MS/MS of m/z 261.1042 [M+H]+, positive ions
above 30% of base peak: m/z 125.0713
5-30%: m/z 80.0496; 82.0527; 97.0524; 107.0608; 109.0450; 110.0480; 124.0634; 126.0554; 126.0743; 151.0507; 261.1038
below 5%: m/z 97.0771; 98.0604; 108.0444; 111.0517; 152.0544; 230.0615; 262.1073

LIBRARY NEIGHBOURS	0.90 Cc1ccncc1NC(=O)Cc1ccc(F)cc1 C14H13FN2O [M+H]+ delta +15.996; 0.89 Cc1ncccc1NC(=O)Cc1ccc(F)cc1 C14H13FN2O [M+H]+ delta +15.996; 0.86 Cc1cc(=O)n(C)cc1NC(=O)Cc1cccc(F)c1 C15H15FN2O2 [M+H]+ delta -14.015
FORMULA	C14H13FN2O2
FRAGMENTS	125.0713 C6H9N2O+, 110.0480 C5H6N2O+, 109.0450 C7H6F+
SMILES	Cn1cc(NC(=O)Cc2ccccc2F)ccc1=O
INSTRUMENT	Bruker timsTOF Pro 2
COLLISION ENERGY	40 eV
CCS	160.9
